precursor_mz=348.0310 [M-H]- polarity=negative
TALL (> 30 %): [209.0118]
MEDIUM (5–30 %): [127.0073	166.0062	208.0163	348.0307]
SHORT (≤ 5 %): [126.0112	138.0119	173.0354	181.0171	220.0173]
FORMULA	C16H13Cl2N3O2
NAME	1-(2-chlorophenyl)-N-(5-chloropyridin-2-yl)-5-oxopyrrolidine-3-carboxamide
SMILES	O=C(Nc1ccc(Cl)cn1)C1CC(=O)N(c2ccccc2Cl)C1
INSTRUMENT	Bruker timsTOF Pro 2
COLLISION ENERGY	20/40/60 eV combined
CCS	181.0
